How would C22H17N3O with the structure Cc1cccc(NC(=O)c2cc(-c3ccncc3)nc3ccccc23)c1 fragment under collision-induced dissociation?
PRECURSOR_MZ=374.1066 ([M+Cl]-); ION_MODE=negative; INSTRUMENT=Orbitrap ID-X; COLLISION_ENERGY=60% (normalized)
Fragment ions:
Dominant, > 30 %: 205.076 | Intermediate, 5–30 %: 204.068, 223.087
